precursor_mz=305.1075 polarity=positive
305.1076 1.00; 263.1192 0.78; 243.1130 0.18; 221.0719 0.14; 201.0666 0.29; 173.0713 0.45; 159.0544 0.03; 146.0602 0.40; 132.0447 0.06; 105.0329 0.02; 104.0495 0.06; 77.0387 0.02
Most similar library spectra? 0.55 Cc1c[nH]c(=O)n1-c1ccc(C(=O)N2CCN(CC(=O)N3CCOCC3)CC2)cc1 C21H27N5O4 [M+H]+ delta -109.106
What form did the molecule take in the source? [M+Na]+
Possible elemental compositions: C9H22N4O2S2 (-0.5 ppm), C14H16F2N2O2 (+1.0 ppm), C13H21ClF2O2 (-5.4 ppm), C10H23N2O3PS (+5.6 ppm); 24 CHNOPSFCl formulas within 10 ppm
Based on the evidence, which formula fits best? C14H16F2N2O2
MS2 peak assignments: 263.1192 C14H16FN2O2+; 243.1130 C14H15N2O2+; 221.0719 C11H10FN2O2+; 201.0666 C11H9N2O2+; 173.0713 C10H9N2O+; 132.0447 C8H6NO+; 104.0495 C7H6N+
Precursor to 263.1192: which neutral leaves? FNa
Key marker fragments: 77.0387 = phenyl
Assigned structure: Cc1nc2c(C(=O)N(CC(F)F)C(C)C)cccc2o1
Instrument: Bruker timsTOF Pro 2
Collision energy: 20/40/60 eV combined
Collision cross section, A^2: 165.0
